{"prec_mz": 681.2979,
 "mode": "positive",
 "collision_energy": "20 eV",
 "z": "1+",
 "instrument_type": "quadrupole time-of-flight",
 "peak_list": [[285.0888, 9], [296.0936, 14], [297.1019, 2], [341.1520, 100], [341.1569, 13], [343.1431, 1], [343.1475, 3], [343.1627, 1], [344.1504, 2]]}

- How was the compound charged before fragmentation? [2M+H]+
- Which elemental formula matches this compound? C16H24N2O4S
- Structure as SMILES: c1cc(S(=O)(=O)N(C)C)cc2c1N(CC(=O)OC(C)(C)C)CC2
